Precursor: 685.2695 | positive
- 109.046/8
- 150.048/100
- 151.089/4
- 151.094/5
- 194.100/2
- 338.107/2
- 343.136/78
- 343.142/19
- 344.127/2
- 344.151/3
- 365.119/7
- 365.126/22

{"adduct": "[2M+H]+", "formula": "C15H17F3N4O2", "fragments": "150.048 C4H6F2N3O+", "groups": "urea; benzene ring; aryl fluoride", "smiles": "CC(C)(CNC(=O)NCc1nc(C(F)F)no1)c1ccc(F)cc1", "instrument": "Bruker timsTOF Pro 2", "collision_energy": "stepped 20/40/60 eV", "ccs": "243.5"}
